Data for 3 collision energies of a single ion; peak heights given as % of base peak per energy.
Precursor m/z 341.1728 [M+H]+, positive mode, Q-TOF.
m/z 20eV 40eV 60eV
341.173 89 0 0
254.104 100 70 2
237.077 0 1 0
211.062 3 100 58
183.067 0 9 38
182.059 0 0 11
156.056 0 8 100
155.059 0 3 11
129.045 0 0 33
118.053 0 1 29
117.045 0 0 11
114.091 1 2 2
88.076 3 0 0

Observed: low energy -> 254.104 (C13H12N5O+) base peak; high energy -> 156.056 (C9H6N3+) base peak.
1. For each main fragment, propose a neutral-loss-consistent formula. 254.104 C13H12N5O+; 211.062 C11H7N4O+; 183.067 C10H7N4+; 156.056 C9H6N3+
2. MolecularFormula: C17H20N6O2
3. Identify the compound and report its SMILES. c1(-n2ncc(C#N)c2N)ccc(C(=O)NCCN2CCOCC2)cc1
